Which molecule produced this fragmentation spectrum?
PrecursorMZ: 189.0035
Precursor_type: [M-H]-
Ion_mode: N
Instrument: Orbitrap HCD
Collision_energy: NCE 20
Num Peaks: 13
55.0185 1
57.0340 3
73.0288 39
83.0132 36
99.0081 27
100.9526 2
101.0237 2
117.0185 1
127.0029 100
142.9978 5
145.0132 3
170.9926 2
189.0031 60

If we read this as [M-H]-, the neutral should be 189.0035 + 1.0073 = 190.0108 Da.
5 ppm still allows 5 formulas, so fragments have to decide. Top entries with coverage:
C4H8F2O4S -1.9 ppm, 83%
C6H6O7 -3.0 ppm, 99%
C7H7FO3S +4.1 ppm, 49%
Best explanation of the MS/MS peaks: C6H6O7 (-3.0 ppm, RDBE 4).
Can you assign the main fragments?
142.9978 C5H3O5-, loss of formic acid (or H2O + CO) (CH2O2)
127.0029 C5H3O4-, loss of CH2O3
99.0081 C4H3O3-, loss of C2H2O4
83.0132 C4H3O2-, loss of C2H2O5
73.0288 C3H5O2-, loss of C3O5
57.0340 C3H5O-, loss of C3O6
What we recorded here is Garcinia lactone, with formula C6H6O7 and SMILES O=C1CC(O)(C(=O)O)C(C(=O)O)O1.
Metabolite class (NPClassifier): Amino acids and Peptides; Small peptides
Most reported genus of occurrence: Garcinia
